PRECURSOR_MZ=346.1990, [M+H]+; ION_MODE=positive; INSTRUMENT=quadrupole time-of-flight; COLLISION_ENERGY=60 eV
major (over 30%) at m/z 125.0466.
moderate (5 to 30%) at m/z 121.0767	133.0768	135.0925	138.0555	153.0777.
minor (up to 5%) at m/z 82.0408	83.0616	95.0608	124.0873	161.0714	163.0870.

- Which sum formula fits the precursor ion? C16H24N7O2+
- Major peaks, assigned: 153.0777 C6H9N4O+; 135.0925 C8H11N2+; 133.0768 C8H9N2+; 125.0466 C4H5N4O+; 121.0767 C7H9N2+
- Write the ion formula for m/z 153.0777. C6H9N4O+
- Formula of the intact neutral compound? C16H23N7O2
- What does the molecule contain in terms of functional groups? amide, lactam, imidazole
- Annotated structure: n1(C)ccnc1C1C(C(=O)Nc2nc(C)nn2CC)CCC(=O)N1C
